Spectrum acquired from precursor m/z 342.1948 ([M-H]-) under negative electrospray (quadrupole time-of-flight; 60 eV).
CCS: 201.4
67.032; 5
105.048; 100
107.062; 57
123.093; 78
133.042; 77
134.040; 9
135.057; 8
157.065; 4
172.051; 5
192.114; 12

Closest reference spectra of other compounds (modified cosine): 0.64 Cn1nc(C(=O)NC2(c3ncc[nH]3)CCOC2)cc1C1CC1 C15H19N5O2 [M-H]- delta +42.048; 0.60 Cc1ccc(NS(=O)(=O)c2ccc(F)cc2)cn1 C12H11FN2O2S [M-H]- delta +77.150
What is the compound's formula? C18H25N5O2
What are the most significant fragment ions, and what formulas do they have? 135.057 C7H7N2O-, 133.042 C7H5N2O-, 107.062 C6H7N2-, 105.048 C6H5N2-, 67.032 C3H3N2-
Please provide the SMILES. CC(C)Cn1cc(C(=O)Nc2ccc(NC(=O)NC(C)C)cc2)cn1
